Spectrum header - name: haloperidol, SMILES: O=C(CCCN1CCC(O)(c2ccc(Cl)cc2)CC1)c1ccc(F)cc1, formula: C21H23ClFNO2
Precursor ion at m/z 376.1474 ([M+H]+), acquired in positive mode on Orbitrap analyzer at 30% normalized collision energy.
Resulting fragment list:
165.0709 100
123.0240 8
376.1471 6
358.1364 6
